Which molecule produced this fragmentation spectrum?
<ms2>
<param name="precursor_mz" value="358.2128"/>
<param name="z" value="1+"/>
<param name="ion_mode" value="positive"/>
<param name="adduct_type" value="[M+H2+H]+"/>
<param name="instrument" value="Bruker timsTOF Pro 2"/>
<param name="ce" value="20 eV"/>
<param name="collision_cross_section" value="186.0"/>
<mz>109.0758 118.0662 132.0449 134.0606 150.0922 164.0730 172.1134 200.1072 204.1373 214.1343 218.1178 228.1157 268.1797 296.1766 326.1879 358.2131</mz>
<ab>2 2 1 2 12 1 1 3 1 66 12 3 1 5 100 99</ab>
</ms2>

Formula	C20H25N3O3
Smiles	CCn1cc(C2OCCCC2NCc2cc3cc(OC)ccc3o2)cn1
